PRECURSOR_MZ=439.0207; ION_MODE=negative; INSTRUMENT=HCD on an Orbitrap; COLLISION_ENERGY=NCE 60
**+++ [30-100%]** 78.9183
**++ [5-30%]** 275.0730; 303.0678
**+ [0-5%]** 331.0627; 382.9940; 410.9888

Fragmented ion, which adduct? [M-H]-
What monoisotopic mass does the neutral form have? 440.0284
Neutral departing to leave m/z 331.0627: C2H5Br
Neutral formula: C20H14BrFN4O2
Moieties: aniline nitrogen, benzene ring, imidazole, aryl fluoride, aryl bromide
Structure, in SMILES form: O1CCOc2ccc(Nc3c(-c4ccc(F)cc4)nc4cnc(Br)cn34)cc21
State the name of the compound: 6-bromo-N-(2,3-dihydro-1,4-benzodioxin-6-yl)-2-(4-fluorophenyl)imidazo[1,2-a]pyrazin-3-amine
